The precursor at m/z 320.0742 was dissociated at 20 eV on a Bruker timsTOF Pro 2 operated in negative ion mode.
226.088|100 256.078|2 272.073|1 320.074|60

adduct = [M-H]-
candidate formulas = C7H15F3N5O4P (+0.3 ppm), C16H13F2NO4 (+0.7 ppm), C8H17F2N3O6S (+2.7 ppm), C8H20FN3O5S2 (-4.2 ppm), C6H15Cl2F2N9 (+6.0 ppm); 70 CHNOPSFCl formulas within 10 ppm
formula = C16H13F2NO4
precursor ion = C16H12F2NO4-
fragments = 226.088 C14H12NO2-
groups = carboxylic acid, amide, benzene ring
smiles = O(c1cccc(C(=O)NCc2cccc(C(=O)O)c2)c1)C(F)F
